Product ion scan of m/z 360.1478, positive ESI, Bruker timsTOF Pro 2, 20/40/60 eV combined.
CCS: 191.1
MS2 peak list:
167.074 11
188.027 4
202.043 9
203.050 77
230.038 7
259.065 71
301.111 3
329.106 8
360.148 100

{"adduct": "[M+H]+", "neutral_mass": "359.1401", "precursor_ion": "C19H23ClN3O2+", "neutral_losses": "CH5N (methylamine) to 329.106", "formula": "C19H22ClN3O2", "smiles": "CNC(=O)C(C)(C)CNC(=O)c1cc(C2CC2)nc2ccc(Cl)cc12"}
